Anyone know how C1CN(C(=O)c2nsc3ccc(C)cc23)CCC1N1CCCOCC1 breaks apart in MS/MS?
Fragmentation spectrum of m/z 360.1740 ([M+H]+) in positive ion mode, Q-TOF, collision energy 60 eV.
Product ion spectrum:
   peak_mz         RA      label
    77.039          2      C6H5+
   104.050         13
   121.011          8
   148.022        100    C8H6NS+
   176.017         42   C9H6NOS+
   178.013          2
CCS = 183.8
